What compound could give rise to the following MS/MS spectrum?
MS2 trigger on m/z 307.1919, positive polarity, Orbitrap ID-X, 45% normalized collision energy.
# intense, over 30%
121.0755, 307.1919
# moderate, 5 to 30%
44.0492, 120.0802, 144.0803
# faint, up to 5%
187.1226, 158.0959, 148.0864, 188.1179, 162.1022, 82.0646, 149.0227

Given [M+H]+, one obtains M = 307.1919 - 1.0073 = 306.1846 Da.
The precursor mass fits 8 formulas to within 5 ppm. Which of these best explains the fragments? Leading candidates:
C19H22N4 +0.6 ppm, 99%
C9H20F2N10 +1.9 ppm, 96%
C11H26N6O2S +2.7 ppm, 11%
C16H23FN4O -3.2 ppm, 99%
Fragment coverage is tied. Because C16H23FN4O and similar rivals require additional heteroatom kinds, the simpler C19H22N4 is chosen (+0.6 ppm; RDBE 11).
Given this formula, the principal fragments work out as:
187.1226 C12H15N2+, loss of C7H8N2
158.0959 C11H12N+, loss of C8H11N3
144.0803 C10H10N+, loss of C9H13N3
121.0755 C7H9N2+, loss of C12H14N2
120.0802 C8H10N+, loss of C11H13N3
44.0492 C2H6N+, loss of C17H17N3
Likely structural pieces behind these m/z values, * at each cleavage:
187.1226 *N1CC2CN(c3ccccc3)CC2C1
144.0803 *C1CN(c2ccccc2)CC1*
121.0755 *c1cc(C2CC2)ncn1
120.0802 *CN(C*)c1ccccc1
The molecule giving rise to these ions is c1ccccc1N1CC2CN(c3cc(C4CC4)ncn3)CC2C1 (C19H22N4).
